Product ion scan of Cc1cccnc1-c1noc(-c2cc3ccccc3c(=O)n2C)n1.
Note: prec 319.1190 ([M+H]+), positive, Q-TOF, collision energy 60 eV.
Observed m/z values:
89.0387 100
92.0498 4 C6H6N+
103.0545 15
115.0419 6 C8H5N+
131.0501 18
143.0371 7
158.0609 11 C10H8NO+
205.0771 4
